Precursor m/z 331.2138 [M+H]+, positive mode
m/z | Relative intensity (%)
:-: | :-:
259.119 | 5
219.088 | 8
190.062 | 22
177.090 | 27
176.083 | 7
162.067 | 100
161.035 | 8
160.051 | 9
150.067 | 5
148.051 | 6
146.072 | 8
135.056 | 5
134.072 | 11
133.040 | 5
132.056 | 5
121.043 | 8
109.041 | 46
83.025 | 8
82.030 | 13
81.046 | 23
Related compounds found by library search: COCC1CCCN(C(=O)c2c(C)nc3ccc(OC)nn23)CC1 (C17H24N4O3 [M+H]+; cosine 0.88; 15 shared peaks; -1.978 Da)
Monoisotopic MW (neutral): 330.2056
Formulas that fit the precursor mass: C15H27FN4O3 (-0.6 ppm), C18H26N4O2 (+2.9 ppm), C12H28F2N4O4 (-4.1 ppm), C13H27ClN8 (+5.5 ppm); 19 CHNOPSFCl formulas within 10 ppm
Formula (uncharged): C18H26N4O2
Ion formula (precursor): C18H27N4O2+
What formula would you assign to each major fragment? 219.088 C10H11N4O2+, 190.062 C9H8N3O2+, 162.067 C8H8N3O+, 161.035 C8H5N2O2+, 160.051 C8H6N3O+, 146.072 C8H8N3+, 134.072 C7H8N3+, 82.030 C4H4NO+
2D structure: COc1ccc2nc(C)c(C(=O)N3CCC(CC(C)(C)C)C3)n2n1
Which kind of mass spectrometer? Bruker timsTOF Pro 2
Energy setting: 60 eV
Collision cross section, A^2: 185.8
